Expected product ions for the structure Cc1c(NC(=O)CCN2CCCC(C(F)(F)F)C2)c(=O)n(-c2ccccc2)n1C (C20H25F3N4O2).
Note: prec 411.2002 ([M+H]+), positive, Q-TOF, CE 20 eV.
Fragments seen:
#Mass Relative Annotation
166.0843 0.09 C7H11F3N+
204.1135 0.03 C11H14N3O+
240.1138 0.09
258.1243 0.94 C14H16N3O2+
411.2014 1.00 C20H26F3N4O2+
Collision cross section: 188.8
